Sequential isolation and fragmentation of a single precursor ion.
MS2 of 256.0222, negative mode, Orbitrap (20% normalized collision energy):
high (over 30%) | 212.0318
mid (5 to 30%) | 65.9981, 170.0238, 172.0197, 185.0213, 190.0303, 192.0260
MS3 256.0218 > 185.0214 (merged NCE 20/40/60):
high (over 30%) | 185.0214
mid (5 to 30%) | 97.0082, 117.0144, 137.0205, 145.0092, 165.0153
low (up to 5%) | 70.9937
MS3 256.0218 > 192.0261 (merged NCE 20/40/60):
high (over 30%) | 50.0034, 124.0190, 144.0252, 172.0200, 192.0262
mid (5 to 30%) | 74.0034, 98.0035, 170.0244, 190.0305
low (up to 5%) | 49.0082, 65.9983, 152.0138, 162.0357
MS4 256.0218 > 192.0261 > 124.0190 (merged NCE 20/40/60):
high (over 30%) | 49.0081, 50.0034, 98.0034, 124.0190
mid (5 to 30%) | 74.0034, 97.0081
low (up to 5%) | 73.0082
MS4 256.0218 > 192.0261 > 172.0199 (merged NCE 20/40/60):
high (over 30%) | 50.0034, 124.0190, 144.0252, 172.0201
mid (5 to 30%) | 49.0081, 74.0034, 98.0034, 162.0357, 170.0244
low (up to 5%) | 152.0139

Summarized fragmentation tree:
C11H5F3NO3- -(CHFO2)-> C10H4F2NO- -(CH2F2O)-> C9H2N-
C11H5F3NO3- -(CHFO2)-> C10H4F2NO- -(FH)-> C10H3FNO-
Q: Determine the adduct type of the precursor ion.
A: [M-H]-
Q: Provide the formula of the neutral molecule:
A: C11H6F3NO3
Q: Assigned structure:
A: O=C(O)c1cnoc1-c1ccccc1C(F)(F)F
Q: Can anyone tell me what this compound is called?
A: 5-[2-(trifluoromethyl)phenyl]-1,2-oxazole-4-carboxylic acid
